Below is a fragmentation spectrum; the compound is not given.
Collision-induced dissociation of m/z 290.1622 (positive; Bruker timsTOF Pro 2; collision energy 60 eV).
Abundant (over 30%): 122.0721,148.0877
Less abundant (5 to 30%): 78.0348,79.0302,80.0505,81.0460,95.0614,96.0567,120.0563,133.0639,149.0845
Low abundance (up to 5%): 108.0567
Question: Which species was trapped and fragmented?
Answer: [M+H]+
Question: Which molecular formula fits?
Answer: C14H19N5O2
Question: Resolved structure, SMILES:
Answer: O=C1CCC(C(=O)N2CCN(c3ncccn3)CC2)CN1
